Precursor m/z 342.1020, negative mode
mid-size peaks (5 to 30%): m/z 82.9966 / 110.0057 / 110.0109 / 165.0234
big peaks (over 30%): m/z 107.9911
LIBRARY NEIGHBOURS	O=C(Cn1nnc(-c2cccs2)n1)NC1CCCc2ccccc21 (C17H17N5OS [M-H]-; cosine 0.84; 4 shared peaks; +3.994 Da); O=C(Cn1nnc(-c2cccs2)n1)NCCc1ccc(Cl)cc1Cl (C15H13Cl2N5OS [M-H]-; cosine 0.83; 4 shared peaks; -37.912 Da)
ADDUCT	[M-H]-
NEUTRAL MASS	343.1103
FORMULA	C16H17N5O2S
PRECURSOR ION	C16H16N5O2S-
SMILES	COc1ccccc1CCNC(=O)Cn1nnc(-c2cccs2)n1
INSTRUMENT	Bruker timsTOF Pro 2
COLLISION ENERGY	20 eV
CCS	182.7
